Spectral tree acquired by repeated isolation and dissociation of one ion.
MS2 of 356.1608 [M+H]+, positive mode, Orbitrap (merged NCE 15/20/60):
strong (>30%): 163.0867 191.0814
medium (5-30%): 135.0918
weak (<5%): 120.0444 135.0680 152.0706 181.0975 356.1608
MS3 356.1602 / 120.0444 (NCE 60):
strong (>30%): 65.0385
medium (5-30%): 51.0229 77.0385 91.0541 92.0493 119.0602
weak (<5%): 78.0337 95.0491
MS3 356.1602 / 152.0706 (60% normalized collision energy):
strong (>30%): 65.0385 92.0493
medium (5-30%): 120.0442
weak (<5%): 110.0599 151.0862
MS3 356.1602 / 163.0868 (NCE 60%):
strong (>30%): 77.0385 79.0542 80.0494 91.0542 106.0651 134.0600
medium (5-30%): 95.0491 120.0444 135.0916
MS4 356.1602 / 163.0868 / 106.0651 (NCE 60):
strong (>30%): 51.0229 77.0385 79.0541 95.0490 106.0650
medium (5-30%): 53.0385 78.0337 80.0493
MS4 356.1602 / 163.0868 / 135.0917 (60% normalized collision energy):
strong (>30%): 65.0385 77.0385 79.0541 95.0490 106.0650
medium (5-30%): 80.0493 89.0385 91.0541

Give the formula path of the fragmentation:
C19H22N3O4+, minus C12H16N2O3 gives C7H6NO+
C19H22N3O4+, minus C10H11NO3 gives C9H11N2O+, minus C2H3NO gives C7H8N+
C19H22N3O4+, minus C10H11NO3 gives C9H11N2O+, minus CO gives C8H11N2+
1. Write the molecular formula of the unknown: C19H21N3O4
2. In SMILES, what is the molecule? O=C(Cn1nc2c(cc1=O)CCCC2)NC(Cc1ccccc1)C(=O)O
